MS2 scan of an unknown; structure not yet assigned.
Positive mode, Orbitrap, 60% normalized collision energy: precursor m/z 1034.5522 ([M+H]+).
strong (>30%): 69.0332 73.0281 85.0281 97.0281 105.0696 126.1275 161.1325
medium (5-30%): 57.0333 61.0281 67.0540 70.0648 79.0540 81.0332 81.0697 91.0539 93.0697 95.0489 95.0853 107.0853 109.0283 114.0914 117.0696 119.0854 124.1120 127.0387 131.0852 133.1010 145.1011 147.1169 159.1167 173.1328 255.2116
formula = C50H83NO21
smiles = CC1CCC2(NC1)OC1CC3C4CCC5CC(OC6OC(CO)C(OC7OC(CO)C(O)C(OC8OCC(O)C(O)C8O)C7OC7OC(CO)C(O)C(O)C7O)C(O)C6O)CCC5(C)C4CCC3(C)C1C2C
name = Tomatine
main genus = Solanum
